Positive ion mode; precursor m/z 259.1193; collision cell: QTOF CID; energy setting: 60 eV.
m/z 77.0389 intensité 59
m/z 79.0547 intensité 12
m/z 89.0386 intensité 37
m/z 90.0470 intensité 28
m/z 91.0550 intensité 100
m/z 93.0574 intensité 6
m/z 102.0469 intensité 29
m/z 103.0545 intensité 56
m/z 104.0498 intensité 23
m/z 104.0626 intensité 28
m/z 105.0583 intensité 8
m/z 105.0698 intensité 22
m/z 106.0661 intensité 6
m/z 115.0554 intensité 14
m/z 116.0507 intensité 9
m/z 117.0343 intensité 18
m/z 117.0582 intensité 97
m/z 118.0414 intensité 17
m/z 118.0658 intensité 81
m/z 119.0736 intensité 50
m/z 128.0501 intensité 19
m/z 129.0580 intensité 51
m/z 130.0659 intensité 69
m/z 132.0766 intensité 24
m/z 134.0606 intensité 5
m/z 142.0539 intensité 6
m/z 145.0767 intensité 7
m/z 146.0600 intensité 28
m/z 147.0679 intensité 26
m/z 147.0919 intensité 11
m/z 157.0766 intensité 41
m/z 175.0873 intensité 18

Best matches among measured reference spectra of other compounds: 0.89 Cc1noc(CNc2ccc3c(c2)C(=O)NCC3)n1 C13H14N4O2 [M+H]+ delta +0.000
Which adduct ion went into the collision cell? [M+H]+
Candidate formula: C13H14N4O2
Functional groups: lactam, aniline nitrogen, benzene ring
What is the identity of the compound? 6-{[(3-methyl-1,2,4-oxadiazol-5-yl)methyl]amino}-1,2,3,4-tetrahydroisoquinolin-1-one
Proposed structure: Cc1noc(CNc2ccc3c(c2)CCNC3=O)n1
